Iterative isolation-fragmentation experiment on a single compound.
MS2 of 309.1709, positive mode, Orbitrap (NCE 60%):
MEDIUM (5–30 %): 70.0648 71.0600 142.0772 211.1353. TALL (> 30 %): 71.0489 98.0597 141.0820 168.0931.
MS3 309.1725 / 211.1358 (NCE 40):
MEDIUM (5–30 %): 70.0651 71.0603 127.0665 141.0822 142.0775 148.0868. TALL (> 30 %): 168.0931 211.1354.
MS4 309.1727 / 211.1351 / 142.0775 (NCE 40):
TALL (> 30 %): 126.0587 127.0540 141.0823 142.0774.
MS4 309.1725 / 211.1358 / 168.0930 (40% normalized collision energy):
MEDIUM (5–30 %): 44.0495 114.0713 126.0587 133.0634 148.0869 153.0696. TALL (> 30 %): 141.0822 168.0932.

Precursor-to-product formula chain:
C15H22FN4O2+, minus C5H6O2 gives C10H16FN4+, minus C4H7N gives C6H9FN3+
C15H22FN4O2+, minus C5H6O2 gives C10H16FN4+, minus C2H5N gives C8H11FN3+
Selected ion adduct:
[M+H]+
Molecular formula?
C15H21FN4O2
Translate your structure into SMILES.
CCc1ncnc(N2CCN(C(=O)C3CCCO3)CC2)c1F
